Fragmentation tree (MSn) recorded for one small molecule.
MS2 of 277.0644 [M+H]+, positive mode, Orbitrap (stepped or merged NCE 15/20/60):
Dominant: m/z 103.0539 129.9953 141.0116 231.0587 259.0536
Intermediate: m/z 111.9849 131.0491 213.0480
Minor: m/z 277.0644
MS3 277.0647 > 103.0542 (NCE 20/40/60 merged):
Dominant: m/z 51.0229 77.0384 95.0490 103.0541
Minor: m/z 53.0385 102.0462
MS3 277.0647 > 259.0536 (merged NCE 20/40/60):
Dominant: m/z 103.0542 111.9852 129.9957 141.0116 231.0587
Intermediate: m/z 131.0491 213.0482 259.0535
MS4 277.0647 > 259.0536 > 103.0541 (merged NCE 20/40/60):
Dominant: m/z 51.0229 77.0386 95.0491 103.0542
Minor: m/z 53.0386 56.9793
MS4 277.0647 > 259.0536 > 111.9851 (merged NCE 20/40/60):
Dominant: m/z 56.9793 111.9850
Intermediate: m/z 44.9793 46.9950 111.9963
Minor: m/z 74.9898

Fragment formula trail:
C13H13N2O3S+ -(C5H6N2O3S)-> C8H7+
C13H13N2O3S+ -(H2O)-> C13H11N2O2S+ -(C5H4N2O2S)-> C8H7+
C13H13N2O3S+ -(H2O)-> C13H11N2O2S+ -(C9H9NO)-> C4H2NOS+
{"formula": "C13H12N2O3S", "smiles": "O=C(NCC(C(=O)O)c1ccccc1)c1cscn1"}
